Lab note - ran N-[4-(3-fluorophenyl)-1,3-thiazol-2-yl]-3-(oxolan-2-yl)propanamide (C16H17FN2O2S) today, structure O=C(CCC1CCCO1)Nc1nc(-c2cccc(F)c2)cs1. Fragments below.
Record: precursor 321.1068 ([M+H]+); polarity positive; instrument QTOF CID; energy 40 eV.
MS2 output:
{"data": {"79.054": 7, "81.033": 4, "81.070": 18, "85.028": 38, "109.046": 3, "109.065": 6, "127.076": 26, "153.017": 8, "168.028": 3, "195.040": 100, "197.035": 6, "221.019": 7}}
CCS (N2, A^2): 172.2
